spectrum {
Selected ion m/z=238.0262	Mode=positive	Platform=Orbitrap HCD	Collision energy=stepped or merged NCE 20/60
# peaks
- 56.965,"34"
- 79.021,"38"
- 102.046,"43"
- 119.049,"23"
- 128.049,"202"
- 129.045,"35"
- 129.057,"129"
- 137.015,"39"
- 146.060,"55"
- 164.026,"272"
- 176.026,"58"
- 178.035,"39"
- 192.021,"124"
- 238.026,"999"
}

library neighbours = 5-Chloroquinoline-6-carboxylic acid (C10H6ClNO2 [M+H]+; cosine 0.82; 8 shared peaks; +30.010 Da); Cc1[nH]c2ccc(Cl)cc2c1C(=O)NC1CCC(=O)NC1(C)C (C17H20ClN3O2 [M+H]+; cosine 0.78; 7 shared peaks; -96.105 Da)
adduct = [M+H]+
formula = C11H8ClNO3
smiles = Cn1cc(C(=O)O)c(=O)c2cc(Cl)ccc21
